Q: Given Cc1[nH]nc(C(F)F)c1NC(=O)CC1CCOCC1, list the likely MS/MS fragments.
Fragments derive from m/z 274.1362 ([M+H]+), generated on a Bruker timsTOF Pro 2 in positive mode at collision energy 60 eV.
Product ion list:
154.0414:22 131.0420:7 128.0624:35 117.0571:4 111.0357:4 108.0566:3 104.0492:3 104.0308:3 97.0639:15 96.0567:4 91.0551:5 84.0250:6 83.0497:100 81.0705:7 81.0453:9 80.0497:4 79.0548:12 78.0339:3 77.0387:11 69.0451:4
Ion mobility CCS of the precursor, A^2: 158.5
